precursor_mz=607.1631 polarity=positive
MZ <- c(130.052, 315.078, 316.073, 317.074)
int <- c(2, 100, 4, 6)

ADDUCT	[2M+Na]+
FORMULA	C14H16N2O3S
PRECURSOR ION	C28H32N4NaO6S2+
FRAGMENTS	315.078 C14H16N2NaO3S+
GROUPS	sulfonamide, benzene ring, pyridine
SMILES	O=S(=O)(Nc1cc(C)ccn1)c1ccc(OCC)cc1
NAME	4-ethoxy-N-(4-methylpyridin-2-yl)benzene-1-sulfonamide
INSTRUMENT	Bruker timsTOF Pro 2
COLLISION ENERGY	stepped 20/40/60 eV
